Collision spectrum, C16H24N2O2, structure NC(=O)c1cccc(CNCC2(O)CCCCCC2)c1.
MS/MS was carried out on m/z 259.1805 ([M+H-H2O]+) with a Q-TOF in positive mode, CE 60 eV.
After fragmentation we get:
No.  m/z  Intensity  Ion
1  77.0401  85  C6H5+
2  82.0659  38  C5H8N+
3  89.0405  49  C7H5+
4  106.0657  100  C7H8N+
5  116.0496  52  C8H6N+
6  134.0599  17  C8H8NO+
Collision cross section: 172.9
